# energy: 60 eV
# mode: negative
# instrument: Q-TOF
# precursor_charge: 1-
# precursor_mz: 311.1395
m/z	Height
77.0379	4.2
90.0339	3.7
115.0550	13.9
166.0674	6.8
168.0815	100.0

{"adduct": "[M-H]-", "neutral_mass": "312.1474", "candidate_formulas": "C16H22F2N2S (-1.3 ppm), C18H20N2O3 (-2.0 ppm), C15H21FN2O4 (-5.6 ppm), C19H18F2N2 (+9.5 ppm); 37 CHNOPSFCl formulas within 10 ppm", "formula": "C18H20N2O3", "fragments": "168.0815 C12H10N-; 166.0674 C12H8N-; 90.0339 C6H4N-; 77.0379 C6H5-", "smiles": "Cc1nc(-c2ccccc2)ccc1C(=O)NCC(C)CC(=O)O"}
